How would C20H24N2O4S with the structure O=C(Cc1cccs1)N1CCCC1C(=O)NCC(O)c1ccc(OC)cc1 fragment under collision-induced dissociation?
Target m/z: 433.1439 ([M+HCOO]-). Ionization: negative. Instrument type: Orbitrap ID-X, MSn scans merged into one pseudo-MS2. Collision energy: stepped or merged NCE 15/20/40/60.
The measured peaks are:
Intense, above 30% of base peak: m/z 155.082, 263.140, 387.138
Moderate, 5-30%: m/z 44.998, 94.996, 122.991, 127.088, 139.051, 261.124, 289.119
Faint, below 5%: m/z 41.998, 49.008, 58.030, 68.980, 99.056, 113.072, 125.072, 134.037, 153.067
